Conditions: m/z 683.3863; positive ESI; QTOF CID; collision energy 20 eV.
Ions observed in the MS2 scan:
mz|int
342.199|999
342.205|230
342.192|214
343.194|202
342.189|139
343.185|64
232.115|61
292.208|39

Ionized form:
[2M+H]+
Neutral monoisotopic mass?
341.1903
Write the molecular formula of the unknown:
C20H24FN3O
